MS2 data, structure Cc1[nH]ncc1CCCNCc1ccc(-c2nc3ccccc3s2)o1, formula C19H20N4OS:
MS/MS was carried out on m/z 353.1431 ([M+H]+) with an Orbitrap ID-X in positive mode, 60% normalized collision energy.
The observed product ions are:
mz:214.0320; relInt:64; ion:C12H8NOS+
mz:202.0319; relInt:4; ion:C11H8NOS+
mz:186.0370; relInt:100; ion:C11H8NS+
mz:180.0112; relInt:13
mz:174.0370; relInt:6; ion:C10H8NS+
mz:172.0213; relInt:4; ion:C10H6NS+
mz:136.0213; relInt:28; ion:C7H6NS+
mz:123.0914; relInt:2; ion:C7H11N2+
mz:109.0757; relInt:4; ion:C6H9N2+
mz:95.0601; relInt:13; ion:C5H7N2+
mz:83.0852; relInt:3
mz:79.0175; relInt:10; ion:C5H3O+
